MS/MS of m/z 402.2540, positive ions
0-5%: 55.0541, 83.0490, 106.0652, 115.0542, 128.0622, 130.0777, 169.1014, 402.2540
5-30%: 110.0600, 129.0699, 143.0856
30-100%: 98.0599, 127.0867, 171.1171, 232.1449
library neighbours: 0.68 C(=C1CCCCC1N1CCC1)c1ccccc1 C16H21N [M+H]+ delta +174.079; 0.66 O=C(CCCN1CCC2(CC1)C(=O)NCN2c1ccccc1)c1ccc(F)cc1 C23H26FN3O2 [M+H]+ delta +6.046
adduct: [M+H]+
candidate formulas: C26H31N3O (0.0 ppm), C17H37ClFN3O4 (+2.6 ppm), C23H32FN3O2 (-2.8 ppm), C13H36ClN9OS (+3.8 ppm); 23 CHNOPSFCl formulas within 5 ppm
formula: C26H31N3O
class: Organoheterocyclic compounds > Azolidines > Imidazolidines
smiles: O=C1NCN(c2ccccc2)C12CCN(C1CCC3CCCc4cccc1c43)CC2
instrument: Orbitrap ID-X
collision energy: merged NCE 20/30/60
